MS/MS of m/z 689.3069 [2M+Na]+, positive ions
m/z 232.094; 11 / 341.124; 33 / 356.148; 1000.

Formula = C18H23NO5
Fragments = 356.148 C18H23NNaO5+
Smiles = c1ccc(OC)c(OCCC(=O)N2CC3CCCC3(C(=O)O)C2)c1
Instrument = Bruker timsTOF Pro 2
Collision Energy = 60 eV
Ccs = 242.9
